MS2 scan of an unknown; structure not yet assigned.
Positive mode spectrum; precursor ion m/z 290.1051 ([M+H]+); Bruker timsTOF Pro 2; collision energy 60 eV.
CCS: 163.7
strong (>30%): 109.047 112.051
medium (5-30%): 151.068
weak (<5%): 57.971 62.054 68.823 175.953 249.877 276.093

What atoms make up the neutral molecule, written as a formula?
C13H12FN5O2
Report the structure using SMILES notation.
Cc1ccc(-c2noc(Cn3ncn(C)c3=O)n2)cc1F
Identity:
1-{[3-(3-fluoro-4-methylphenyl)-1,2,4-oxadiazol-5-yl]methyl}-4-methyl-4,5-dihydro-1H-1,2,4-triazol-5-one
